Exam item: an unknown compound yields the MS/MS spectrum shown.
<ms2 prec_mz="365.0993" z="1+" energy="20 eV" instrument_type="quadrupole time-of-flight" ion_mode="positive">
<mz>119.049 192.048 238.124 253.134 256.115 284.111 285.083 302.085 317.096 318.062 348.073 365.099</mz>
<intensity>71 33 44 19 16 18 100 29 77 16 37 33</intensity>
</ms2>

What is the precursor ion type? [M+H]+
What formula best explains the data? C17H20N2O3S2
Structure, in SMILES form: CSCc1ccc(C(=O)Nc2cc(S(N)(=O)=O)cc(C)c2C)cc1
